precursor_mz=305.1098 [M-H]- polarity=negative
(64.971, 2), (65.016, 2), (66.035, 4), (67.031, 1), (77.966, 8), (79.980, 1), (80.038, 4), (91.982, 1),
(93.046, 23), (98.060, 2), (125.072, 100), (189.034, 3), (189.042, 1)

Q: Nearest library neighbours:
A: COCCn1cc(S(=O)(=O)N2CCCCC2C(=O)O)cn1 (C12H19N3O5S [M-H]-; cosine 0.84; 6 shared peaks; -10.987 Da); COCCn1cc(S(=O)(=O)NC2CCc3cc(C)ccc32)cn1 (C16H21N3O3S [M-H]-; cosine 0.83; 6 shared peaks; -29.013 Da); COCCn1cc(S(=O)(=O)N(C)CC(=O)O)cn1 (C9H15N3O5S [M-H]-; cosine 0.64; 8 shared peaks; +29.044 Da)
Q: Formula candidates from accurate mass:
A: C11H19FN4O3S (+2.9 ppm), C9H16F2N8S (-5.2 ppm), C11H14N8O3 (-5.9 ppm); 39 CHNOPSFCl formulas within 10 ppm
Q: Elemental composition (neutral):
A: C11H19FN4O3S
Q: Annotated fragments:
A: 189.034 C6H9N2O3S-; 125.072 C6H9N2O-; 80.038 C4H4N2-; 77.966 NO2S-; 66.035 C4H4N-
Q: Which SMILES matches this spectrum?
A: COCCn1cc(S(=O)(=O)NCC2CC(F)CN2)cn1
Q: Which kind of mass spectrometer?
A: Bruker timsTOF Pro 2
Q: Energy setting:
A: 60 eV
Q: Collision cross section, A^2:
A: 174.2
